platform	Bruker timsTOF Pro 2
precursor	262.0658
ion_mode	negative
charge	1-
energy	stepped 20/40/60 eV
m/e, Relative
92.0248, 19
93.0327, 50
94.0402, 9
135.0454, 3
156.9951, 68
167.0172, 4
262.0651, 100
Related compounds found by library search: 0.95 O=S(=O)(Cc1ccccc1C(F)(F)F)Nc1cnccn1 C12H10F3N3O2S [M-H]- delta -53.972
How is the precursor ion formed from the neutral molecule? [M-H]-
Monoisotopic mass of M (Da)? 263.0728
Composition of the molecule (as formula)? C12H13N3O2S
What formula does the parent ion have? C12H12N3O2S-
Key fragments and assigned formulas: 156.9951 C4H3N3O2S-, 94.0402 C4H4N3-, 92.0248 C4H2N3-
Predicted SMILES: Cc1cccc(CS(=O)(=O)Nc2cnccn2)c1
